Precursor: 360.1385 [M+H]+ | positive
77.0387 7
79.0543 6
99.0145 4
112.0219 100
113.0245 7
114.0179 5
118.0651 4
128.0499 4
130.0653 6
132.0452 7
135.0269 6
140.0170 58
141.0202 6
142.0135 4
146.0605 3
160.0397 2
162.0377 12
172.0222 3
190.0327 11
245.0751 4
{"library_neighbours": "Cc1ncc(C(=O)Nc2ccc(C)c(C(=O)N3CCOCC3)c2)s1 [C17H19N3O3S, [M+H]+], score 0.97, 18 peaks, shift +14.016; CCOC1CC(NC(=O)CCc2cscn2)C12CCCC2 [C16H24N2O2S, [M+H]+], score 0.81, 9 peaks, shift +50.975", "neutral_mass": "359.1304", "formula": "C18H21N3O3S", "fragments": "140.0170 C6H6NOS+; 132.0452 C8H6NO+; 130.0653 C9H8N+; 128.0499 C9H6N+; 118.0651 C8H8N+; 112.0219 C5H6NS+; 99.0145 C4H5NS+; 77.0387 C6H5+", "diagnostic_ions": "77.0387 = phenyl", "rdbe": "10", "smiles": "C(=O)(c1cc(NC(=O)c2cnc(CC)s2)ccc1C)N1CCOCC1", "instrument": "Bruker timsTOF Pro 2", "collision_energy": "60 eV", "ccs": "188.8"}
